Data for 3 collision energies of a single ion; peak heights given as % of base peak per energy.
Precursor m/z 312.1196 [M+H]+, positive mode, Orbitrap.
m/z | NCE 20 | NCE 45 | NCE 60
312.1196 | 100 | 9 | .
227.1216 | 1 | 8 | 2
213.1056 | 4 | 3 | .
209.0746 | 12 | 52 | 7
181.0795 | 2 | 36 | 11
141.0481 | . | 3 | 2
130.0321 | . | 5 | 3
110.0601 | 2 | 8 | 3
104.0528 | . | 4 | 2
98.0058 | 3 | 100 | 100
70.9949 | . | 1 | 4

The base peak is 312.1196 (C14H22N3OS2+) when the collision energy is low and 98.0058 (C4H4NS+) when it is high.
Formula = C14H21N3OS2
Smiles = O=C(C1CCCN(Cc2cncs2)C1)N1CCSCC1
